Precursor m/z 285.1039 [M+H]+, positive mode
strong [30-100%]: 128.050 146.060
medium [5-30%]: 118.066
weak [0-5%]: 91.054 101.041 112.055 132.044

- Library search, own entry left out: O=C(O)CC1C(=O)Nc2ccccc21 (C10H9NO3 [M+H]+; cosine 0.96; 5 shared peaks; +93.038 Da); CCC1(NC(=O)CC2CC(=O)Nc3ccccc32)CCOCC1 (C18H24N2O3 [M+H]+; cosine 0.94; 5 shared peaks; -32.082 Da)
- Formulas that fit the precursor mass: C16H13FN2O2 (+1.8 ppm), C13H14F2N2O3 (-2.2 ppm), C11H14ClFN6 (+4.8 ppm), C11H16N4O3S (+8.1 ppm), C10H18ClFN2O4 (+9.5 ppm); 30 CHNOPSFCl formulas within 10 ppm
- Top-ranked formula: C16H13FN2O2
- SMILES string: O=C1CC(C(=O)Nc2ccccc2F)c2ccccc2N1
- Which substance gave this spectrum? N-(2-fluorophenyl)-2-oxo-1,2,3,4-tetrahydroquinoline-4-carboxamide
- Which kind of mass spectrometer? Bruker timsTOF Pro 2
- Collision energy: 40 eV
- Collision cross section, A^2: 164.9
